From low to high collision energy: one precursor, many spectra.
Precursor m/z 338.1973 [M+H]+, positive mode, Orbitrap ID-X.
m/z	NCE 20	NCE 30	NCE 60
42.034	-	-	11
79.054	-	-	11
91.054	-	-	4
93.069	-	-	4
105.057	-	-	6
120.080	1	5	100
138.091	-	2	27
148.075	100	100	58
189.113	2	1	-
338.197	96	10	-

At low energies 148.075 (C9H10NO+) dominates the spectrum; 120.080 (C8H10N+) does so at high energies.
{"fragments": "148.075 C9H10NO+; 120.080 C8H10N+; 79.054 C6H7+; 42.034 C2H4N+", "formula": "C19H23N5O", "smiles": "CN(C)c1cccc(C(=O)N2CC3CN(c4ncccn4)CC3C2)c1"}
